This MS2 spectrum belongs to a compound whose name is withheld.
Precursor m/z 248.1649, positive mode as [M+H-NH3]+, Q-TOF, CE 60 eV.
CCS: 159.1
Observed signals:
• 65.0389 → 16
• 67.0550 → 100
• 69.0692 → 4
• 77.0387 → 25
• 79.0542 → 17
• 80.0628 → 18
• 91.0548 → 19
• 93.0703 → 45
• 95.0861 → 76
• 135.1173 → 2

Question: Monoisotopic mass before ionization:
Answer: 264.1838
Question: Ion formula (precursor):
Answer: C15H22NO2+
Question: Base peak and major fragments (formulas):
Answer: 95.0861 C7H11+; 93.0703 C7H9+; 91.0548 C7H7+; 80.0628 C6H8+; 79.0542 C6H7+; 77.0387 C6H5+; 67.0550 C5H7+; 65.0389 C5H5+
Question: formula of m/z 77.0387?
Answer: C6H5+
Question: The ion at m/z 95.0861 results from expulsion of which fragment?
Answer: C8H11NO2
Question: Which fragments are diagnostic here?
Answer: 69.0692 = prenyl cation
Question: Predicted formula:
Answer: C15H24N2O2
Question: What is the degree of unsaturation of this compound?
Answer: 5
Question: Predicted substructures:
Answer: amide
Question: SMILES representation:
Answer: C1(C(=O)N(CC(N)=O)C2CCCC2)=CCCCCC1
